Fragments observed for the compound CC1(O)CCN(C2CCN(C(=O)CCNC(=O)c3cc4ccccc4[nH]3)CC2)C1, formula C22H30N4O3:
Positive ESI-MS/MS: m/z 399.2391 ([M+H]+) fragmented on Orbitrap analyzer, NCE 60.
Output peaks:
55.054 3
56.049 6
84.080 37
102.091 5
112.112 2
116.049 3
124.112 73
130.065 42
138.091 5
144.044 100
239.176 3
